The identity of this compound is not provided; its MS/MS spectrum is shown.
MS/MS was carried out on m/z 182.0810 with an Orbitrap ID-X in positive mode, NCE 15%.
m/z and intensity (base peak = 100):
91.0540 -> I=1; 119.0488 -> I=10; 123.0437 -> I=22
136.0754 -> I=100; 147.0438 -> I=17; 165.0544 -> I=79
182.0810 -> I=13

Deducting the [M+H]+ adduct from the precursor gives 182.0810 - 1.0073 = 181.0737 Da.
We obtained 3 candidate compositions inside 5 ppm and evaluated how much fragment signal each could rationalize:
C7H13F2NS +0.3 ppm, 34%
C9H11NO3 -0.9 ppm, 92%
C4H12ClN5O +3.8 ppm, 0%
m/z 136.0754 unexplained by C7H13F2NS; explained by C9H11NO3 as C8H10NO+.
Top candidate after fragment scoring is C9H11NO3 at -0.9 ppm with RDBE 5.
Key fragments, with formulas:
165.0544 C9H9O3+, loss of ammonia (H3N)
147.0438 C9H7O2+, loss of H5NO
136.0754 C8H10NO+, loss of formic acid (or H2O + CO) (CH2O2); tyrosine immonium
119.0488 C8H7O+, loss of CH5NO2
Hit: L-tyrosine, C9H11NO3, c1(CC(N)C(=O)O)ccc(O)cc1
Biological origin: Caenorhabditis elegans, Vicia faba, among others
